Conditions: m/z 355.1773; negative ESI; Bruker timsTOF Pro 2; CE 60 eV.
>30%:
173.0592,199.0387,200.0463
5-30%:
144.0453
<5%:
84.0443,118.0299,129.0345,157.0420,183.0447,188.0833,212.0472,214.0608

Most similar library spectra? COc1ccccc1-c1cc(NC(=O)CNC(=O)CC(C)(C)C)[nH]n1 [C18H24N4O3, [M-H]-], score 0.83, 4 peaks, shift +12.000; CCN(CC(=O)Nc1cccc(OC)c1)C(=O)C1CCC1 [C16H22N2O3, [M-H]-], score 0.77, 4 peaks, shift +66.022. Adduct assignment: [M-H]-. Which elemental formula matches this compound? C19H24N4O3. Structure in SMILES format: COc1ccccc1-c1cc(NC(=O)C(C(C)C)N2CCCC2=O)n[nH]1.
